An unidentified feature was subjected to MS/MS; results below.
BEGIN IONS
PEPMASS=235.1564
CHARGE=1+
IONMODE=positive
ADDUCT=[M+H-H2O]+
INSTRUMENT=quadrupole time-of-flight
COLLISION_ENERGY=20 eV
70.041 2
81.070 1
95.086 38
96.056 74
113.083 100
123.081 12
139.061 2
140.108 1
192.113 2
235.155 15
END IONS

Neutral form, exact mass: 252.1586. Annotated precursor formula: C12H19N4O+. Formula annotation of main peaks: 113.083 C4H9N4+, 96.056 C4H6N3+, 95.086 C7H11+. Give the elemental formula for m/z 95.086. C7H11+. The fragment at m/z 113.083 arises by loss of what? C8H10O. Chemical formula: C12H20N4O2. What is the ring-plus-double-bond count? 5. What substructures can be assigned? amide, alcohol. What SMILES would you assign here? CC(NC(=O)CC1(O)CCCCC1)c1nc[nH]n1.
